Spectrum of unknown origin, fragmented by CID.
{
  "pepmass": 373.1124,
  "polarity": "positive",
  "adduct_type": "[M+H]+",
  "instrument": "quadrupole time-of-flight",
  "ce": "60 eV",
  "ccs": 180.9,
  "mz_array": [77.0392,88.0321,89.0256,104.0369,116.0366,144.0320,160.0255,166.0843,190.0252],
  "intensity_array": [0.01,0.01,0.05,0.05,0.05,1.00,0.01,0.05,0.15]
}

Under [M+H]+, neutral M equals 373.1124 - 1.0073 = 372.1051 Da.
Elemental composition C15H15F3N4O4 (+1.6 ppm, RDBE 9), picked from 130 formulas within 10 ppm.
Diagnostic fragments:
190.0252 C8H4N3O3+, loss of C7H12F3NO
166.0843 C7H11F3N+, loss of C8H5N3O4
144.0320 C8H4N2O+, loss of C7H12F3N2O3
116.0366 C7H4N2+, loss of C8H12F3N2O4
Fragments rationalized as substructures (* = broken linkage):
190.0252 *C(=O)c1n[nH]c2ccc([N+](=O)[O-])cc12
166.0843 *CC1CN(*)CCC1C(F)(F)F
144.0320 *C(=O)c1n[nH]c2ccc(*)cc12
116.0366 *c1ccc2[nH]nc(*)c2c1
Answer: C15H15F3N4O4, O=C(c1n[nH]c2ccc([N+](=O)[O-])cc12)N1CCC(C(F)(F)F)C(CO)C1
